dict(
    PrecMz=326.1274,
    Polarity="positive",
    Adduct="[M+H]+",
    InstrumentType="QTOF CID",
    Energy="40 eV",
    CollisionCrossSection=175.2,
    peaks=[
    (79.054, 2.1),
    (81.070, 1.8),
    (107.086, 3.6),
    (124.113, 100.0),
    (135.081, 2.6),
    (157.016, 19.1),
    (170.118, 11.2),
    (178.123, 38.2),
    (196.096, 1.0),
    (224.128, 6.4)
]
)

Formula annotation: C15H20ClN3O3
Which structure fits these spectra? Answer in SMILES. O=C(O)C1CC2CCCCC2N1C(=O)CCn1cc(Cl)cn1
